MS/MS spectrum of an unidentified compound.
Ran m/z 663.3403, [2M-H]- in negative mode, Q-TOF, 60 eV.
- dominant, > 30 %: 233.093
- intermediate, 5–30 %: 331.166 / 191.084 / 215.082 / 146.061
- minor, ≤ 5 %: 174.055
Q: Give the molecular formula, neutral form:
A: C18H24N2O4
Q: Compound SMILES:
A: CC(NC(=O)CC1(O)CCCCC1)c1ccc2c(c1)NC(=O)CO2
